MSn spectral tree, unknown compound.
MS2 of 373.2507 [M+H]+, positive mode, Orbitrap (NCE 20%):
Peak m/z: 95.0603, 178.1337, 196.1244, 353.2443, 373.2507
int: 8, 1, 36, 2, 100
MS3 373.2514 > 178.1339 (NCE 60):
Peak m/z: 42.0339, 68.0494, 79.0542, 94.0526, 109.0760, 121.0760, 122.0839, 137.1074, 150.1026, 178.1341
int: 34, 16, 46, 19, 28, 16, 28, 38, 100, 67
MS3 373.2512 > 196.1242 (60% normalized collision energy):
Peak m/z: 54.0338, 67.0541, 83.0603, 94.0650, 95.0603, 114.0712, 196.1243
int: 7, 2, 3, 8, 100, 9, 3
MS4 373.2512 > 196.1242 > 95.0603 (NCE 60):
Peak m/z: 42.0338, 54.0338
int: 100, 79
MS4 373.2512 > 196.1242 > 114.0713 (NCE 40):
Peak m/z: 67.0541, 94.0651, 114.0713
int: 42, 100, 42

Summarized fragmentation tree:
C20H30FN6+ -(C10H14FN3)-> C10H16N3+
C20H30FN6+ -(C10H15N3)-> C10H15FN3+ -(C5H8FN)-> C5H7N2+
C20H30FN6+ -(C10H15N3)-> C10H15FN3+ -(C4H6N2)-> C6H9FN+
Give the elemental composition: C20H29FN6
SMILES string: Cc1nc2c(c(N(C)CC3CC(F)CN3Cc3nccn3C)n1)CCCC2
